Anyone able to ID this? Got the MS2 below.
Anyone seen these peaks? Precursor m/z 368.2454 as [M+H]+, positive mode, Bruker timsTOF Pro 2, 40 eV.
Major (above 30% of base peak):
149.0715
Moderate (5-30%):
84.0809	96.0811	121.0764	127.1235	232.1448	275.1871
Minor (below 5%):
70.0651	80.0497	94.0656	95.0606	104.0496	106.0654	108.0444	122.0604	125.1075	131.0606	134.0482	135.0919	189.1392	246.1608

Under [M+H]+, neutral M equals 368.2454 - 1.0073 = 367.2381 Da.
Against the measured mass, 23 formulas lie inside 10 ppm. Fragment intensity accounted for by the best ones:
C18H30FN5O2 -0.6 ppm, 100%
C19H34N3O2P -2.0 ppm, 97%
C21H29N5O +2.5 ppm, 100%
C18H33N5OS -6.7 ppm, 100%
Fragment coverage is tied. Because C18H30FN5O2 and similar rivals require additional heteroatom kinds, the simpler C21H29N5O is chosen (+2.5 ppm; RDBE 10).
Fragment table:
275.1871 C15H23N4O+, loss of C6H7N
232.1448 C13H18N3O+, loss of C8H12N2
149.0715 C8H9N2O+, loss of C13H21N3
127.1235 C7H15N2+, loss of C14H15N3O
121.0764 C7H9N2+, loss of C14H21N3O
96.0811 C6H10N+, loss of C15H20N4O
84.0809 C5H10N+, loss of C16H20N4O; tetrahydropyridinium (piperidine type)
Fragment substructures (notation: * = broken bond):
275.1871 *CN1CCC(N(C)C(=O)C2CC2c2cnn(C)c2)CC1
149.0715 *C(=O)C1CC1c1cnn(C)c1
127.1235 *CN1CCC(N(*)C)CC1
121.0764 *C1CC1c1cnn(C)c1
Correct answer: CN(C(=O)C1CC1c1cnn(C)c1)C1CCN(CCc2ccncc2)CC1 with formula C21H29N5O
